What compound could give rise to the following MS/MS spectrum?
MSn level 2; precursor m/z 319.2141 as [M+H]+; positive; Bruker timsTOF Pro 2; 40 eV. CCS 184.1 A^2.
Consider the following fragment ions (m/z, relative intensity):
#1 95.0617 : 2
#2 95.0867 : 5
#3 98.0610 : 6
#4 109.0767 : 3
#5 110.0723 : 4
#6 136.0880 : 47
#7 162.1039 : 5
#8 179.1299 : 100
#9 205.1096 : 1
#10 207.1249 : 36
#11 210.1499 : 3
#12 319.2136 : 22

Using [M+H]+, the arithmetic 319.2141 - 1.0073 gives 318.2068 Da for M.
Mass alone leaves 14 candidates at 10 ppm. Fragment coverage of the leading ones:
C14H27FN4O3 +0.3 ppm, 100%
C15H31N2O3P -1.3 ppm, 100%
C16H31ClN2O2 -1.8 ppm, 96%
C17H26N4O2 +3.9 ppm, 100%
Result: C17H26N4O2 (+3.9 ppm, RDBE 7). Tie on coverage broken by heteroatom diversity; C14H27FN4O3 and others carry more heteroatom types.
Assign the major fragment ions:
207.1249 C10H15N4O+, loss of C7H12O
179.1299 C9H15N4+, loss of C8H12O2
162.1039 C9H12N3+, loss of C8H15NO2
136.0880 C7H10N3+, loss of C10H17NO2
110.0723 C5H8N3+, loss of C12H19NO2
98.0610 C5H8NO+, loss of C12H19N3O
95.0867 C7H11+, loss of C10H16N4O2
Record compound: 2-cyclohexyl-2-hydroxy-1-[4-(2-methylpyrimidin-4-yl)piperazin-1-yl]ethan-1-one [C17H26N4O2] Cc1nccc(N2CCN(C(=O)C(O)C3CCCCC3)CC2)n1
